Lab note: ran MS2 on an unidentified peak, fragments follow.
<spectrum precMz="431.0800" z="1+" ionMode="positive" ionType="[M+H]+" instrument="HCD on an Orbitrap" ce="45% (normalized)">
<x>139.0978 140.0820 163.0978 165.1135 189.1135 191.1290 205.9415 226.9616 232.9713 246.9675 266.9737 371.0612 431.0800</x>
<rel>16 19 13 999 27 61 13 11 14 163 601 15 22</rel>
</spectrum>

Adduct [M+H]+ -> M = 431.0800 - 1.0073 = 430.0727 Da
Allowing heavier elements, C16H18BrF3N6 fits at -0.3 ppm (RDBE 9).
Annotated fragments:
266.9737 C8H7BrF3N2+, loss of C8H12N4
246.9675 C8H6BrF2N2+, loss of C8H13FN4
191.1290 C10H15N4+, loss of C6H4BrF3N2
165.1135 C8H13N4+, loss of C8H6BrF3N2
Substructure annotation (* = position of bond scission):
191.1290 *CCN(CC*)c1nccc(N(C)C)n1
Structure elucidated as CN(C)c1ccnc(N2CCN(c3ncc(Br)cc3C(F)(F)F)CC2)n1; its formula is C16H18BrF3N6.
